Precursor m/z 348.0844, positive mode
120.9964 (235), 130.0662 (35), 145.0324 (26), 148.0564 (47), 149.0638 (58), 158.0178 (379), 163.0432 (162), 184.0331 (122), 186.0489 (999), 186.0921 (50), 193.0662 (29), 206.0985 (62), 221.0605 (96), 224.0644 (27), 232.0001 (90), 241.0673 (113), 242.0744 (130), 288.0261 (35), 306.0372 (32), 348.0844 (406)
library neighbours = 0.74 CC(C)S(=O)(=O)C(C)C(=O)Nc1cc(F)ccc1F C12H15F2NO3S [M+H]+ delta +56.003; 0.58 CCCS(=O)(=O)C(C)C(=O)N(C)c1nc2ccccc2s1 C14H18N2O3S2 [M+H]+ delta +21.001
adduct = [M+H]+
formula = C15H19ClFNO3S
groups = amide; sulfone; benzene ring; aryl fluoride; aryl chloride
smiles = CC(C)S(=O)(=O)C(C)C(=O)N1CCCc2cc(Cl)cc(F)c21
instrument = Bruker timsTOF Pro 2
collision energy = stepped 20/40/60 eV
